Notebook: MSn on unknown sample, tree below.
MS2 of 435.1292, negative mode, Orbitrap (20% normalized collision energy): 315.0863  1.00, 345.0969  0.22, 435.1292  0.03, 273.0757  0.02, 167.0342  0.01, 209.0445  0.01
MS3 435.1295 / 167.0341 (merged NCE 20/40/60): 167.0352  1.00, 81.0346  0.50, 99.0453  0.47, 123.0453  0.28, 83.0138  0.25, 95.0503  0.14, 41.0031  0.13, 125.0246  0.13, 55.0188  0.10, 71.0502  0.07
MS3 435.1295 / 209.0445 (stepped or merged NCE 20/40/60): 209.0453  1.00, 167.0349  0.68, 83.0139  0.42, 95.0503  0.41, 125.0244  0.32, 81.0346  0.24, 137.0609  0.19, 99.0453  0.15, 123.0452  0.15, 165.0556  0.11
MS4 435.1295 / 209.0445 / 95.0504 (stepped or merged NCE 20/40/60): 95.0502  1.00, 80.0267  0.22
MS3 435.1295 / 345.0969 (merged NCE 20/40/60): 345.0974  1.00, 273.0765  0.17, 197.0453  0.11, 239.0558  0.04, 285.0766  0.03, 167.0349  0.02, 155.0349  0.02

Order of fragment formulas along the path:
C21H23O10-, minus C13H16O6 gives C8H7O4-
C21H23O10-, minus C11H14O5 gives C10H9O5-, minus C4H2O4 gives C6H7O-
C21H23O10-, minus C3H6O3 gives C18H17O7-
{"adduct": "[M-H]-", "formula": "C21H24O10", "class": "Phenylpropanoids and polyketides > Linear 1,3-diarylpropanoids", "np_class": "Shikimates and Phenylpropanoids / Flavonoids", "smiles": "Oc1c(C(=O)CCc2ccc(O)cc2)c(O)cc(O)c1C1OC(CO)C(O)C(O)C1O", "name": "Nothofagin"}
